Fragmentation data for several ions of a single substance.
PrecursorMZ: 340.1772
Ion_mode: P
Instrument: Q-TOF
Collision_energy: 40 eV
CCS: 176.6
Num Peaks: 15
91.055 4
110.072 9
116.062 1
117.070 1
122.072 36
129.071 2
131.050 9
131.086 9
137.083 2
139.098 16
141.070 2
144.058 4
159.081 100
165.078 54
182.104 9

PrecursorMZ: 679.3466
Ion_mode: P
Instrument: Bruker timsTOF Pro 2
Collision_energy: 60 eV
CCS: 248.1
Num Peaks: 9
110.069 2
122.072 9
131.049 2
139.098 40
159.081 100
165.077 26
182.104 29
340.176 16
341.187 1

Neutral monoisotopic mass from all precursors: 339.1699 from 340.1772 as [M+H]+, 339.1697 from 679.3466 as [2M+H]+.
Question: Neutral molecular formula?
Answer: C18H21N5O2
Question: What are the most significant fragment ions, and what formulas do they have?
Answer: from the [M+H]+ precursor, 165.078 C7H9N4O+; 159.081 C11H11O+; 139.098 C6H11N4+; 122.072 C6H8N3+; 110.072 C5H8N3+
Question: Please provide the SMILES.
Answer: Cc1c(C(C)NC(=O)NCc2nnc3n2CCC3)oc2ccccc12
